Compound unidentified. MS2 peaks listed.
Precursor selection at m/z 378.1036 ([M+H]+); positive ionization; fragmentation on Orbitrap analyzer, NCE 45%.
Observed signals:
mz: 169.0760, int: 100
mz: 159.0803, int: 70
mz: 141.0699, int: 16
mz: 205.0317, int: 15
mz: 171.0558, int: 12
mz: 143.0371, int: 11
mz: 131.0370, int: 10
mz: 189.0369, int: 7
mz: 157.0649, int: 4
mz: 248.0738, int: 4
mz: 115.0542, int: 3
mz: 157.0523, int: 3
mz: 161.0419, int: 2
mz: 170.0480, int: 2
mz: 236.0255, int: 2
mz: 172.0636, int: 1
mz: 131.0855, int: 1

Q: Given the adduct [M+H]+, what is the neutral mass? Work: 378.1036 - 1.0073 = 377.0963 Da.
Taking C18H20ClN3O2S from the 63 candidates at 5 ppm (-0.4 ppm error, RDBE 10).
Main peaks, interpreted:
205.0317 C11H9O2S+, loss of C7H12ClN3
189.0369 C11H9OS+, loss of C7H12ClN3O
143.0371 C6H8ClN2+, loss of C12H13NO2S
141.0699 C11H9+, loss of C7H12ClN3O2S
131.0370 C5H8ClN2+, loss of C13H13NO2S
Q: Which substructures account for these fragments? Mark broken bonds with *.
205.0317 *S(=O)(=O)c1ccc2cc(C)ccc2c1
143.0371 *Cn1nc(C)c(Cl)c1C
141.0699 *c1ccc2cc(C)ccc2c1
131.0370 *n1nc(C)c(Cl)c1C
Confirmed: Cc1ccc2cc(S(=O)(=O)NCCn3nc(C)c(Cl)c3C)ccc2c1 (C18H20ClN3O2S).
